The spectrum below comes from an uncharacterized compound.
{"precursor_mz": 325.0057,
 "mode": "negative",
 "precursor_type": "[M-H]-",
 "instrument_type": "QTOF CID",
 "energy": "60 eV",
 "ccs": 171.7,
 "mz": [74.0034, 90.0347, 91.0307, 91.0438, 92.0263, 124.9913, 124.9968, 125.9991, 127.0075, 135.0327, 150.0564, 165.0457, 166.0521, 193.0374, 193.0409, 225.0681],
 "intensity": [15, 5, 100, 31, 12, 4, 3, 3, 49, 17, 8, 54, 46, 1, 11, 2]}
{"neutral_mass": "326.0128", "precursor_ion": "C13H10ClN2O4S-", "fragments": "124.9913 C5H2ClN2-; 91.0307 C5H3N2-; 74.0034 C5N-", "formula": "C13H11ClN2O4S", "rdbe": "9", "groups": "ester, methoxy, aniline nitrogen, sulfonamide, benzene ring, pyridine, aryl chloride", "smiles": "COC(=O)c1cccc(S(=O)(=O)Nc2ncccc2Cl)c1"}
